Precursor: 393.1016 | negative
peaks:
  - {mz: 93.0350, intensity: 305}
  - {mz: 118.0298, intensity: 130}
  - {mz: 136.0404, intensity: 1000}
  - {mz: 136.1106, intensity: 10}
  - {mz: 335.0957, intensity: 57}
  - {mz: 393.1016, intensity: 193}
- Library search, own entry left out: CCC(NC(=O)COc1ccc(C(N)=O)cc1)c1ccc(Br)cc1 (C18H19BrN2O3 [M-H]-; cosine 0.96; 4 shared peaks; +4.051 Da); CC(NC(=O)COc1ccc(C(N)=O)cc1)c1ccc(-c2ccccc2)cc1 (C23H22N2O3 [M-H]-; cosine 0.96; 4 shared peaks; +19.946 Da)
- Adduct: [M-H]-
- What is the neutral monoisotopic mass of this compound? 394.1084
- Molecular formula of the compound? C22H19ClN2O3
- Formula, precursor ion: C22H18ClN2O3-
- Assign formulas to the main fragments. 136.0404 C7H6NO2-, 118.0298 C7H4NO-, 93.0350 C6H5O-
- SMILES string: NC(=O)c1ccc(OCC(=O)NC(c2ccccc2)c2ccc(Cl)cc2)cc1
- Instrument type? Bruker timsTOF Pro 2
- Collision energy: 20/40/60 eV combined
- Collision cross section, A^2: 193.3
